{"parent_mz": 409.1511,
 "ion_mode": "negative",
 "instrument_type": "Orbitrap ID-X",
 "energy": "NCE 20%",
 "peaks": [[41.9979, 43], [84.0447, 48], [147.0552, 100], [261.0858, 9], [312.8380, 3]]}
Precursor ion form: [M-H]-. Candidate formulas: C11H20F2N10O5 (-0.6 ppm), C21H22N4O5 (-1.6 ppm), C18H31FO5S2 (-3.2 ppm); 77 CHNOPSFCl formulas within 5 ppm. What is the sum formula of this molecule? C21H22N4O5. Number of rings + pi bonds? 13. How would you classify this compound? Amino acids, peptides, and analogues. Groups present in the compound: amide, lactam, urea, benzene ring. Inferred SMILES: O=C(CCCNC(=O)N1CC(=O)Nc2ccccc21)NCc1ccc2c(c1)OCO2. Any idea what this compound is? N-{4-[(1,3-benzodioxol-5-ylmethyl)amino]-4-oxobutyl}-3-hydroxyquinoxaline-1(2H)-carboxamide.
